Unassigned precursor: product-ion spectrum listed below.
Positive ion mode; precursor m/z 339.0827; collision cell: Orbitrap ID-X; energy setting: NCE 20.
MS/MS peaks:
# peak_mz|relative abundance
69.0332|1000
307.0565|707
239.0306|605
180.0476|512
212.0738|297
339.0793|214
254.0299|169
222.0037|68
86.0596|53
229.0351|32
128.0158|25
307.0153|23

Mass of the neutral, [M+H]+ basis: 339.0827 - 1.0073 = 338.0754 Da
Filtering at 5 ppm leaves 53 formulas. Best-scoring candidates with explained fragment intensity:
C11H14F3N4O3P -0.4 ppm, 83%
C15H18N2O3S2 -1.4 ppm, 99%
C13H12F2N6OS -2.1 ppm, 80%
The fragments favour C15H18N2O3S2 (-1.4 ppm; RDBE 8).
Annotated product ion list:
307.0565 C14H15N2O2S2+, loss of methanol (CH4O)
254.0299 C11H12NO2S2+, loss of C4H7NO
239.0306 C10H11N2OS2+, loss of C5H8O2
222.0037 C10H8NOS2+, loss of C5H11NO2
212.0738 C10H14NO2S+, loss of C5H5NOS
180.0476 C9H10NOS+, loss of C6H9NO2S
69.0332 C4H5O+, loss of C11H14N2O2S2
Taken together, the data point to methyl 2-{[(cyclopropylcarbonyl)carbamothioyl]amino}-4,5,6,7-tetrahydro-1-benzothiophene-3-carboxylate (C15H18N2O3S2; COC(=O)c1c(NC(=S)NC(=O)C2CC2)sc2c1CCCC2).
